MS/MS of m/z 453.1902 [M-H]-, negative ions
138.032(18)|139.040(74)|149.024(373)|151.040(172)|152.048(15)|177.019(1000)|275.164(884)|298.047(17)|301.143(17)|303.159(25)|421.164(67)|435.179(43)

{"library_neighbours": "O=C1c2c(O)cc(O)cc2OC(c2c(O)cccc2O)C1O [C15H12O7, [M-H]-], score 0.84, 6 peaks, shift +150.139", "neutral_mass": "454.1992", "formula": "C26H30O7", "class": "Flavonoids / Flavans", "np_class": "Shikimates and Phenylpropanoids; Flavonoids", "smiles": "C=C(C)C(CC=C(C)C)Cc1c(O)cc(OC)c2c1OC(c1ccc(O)cc1O)C(O)C2=O", "name": "Kushenol I", "main_genus": "Sophora", "instrument": "Orbitrap ID-X", "collision_energy": "NCE 30"}
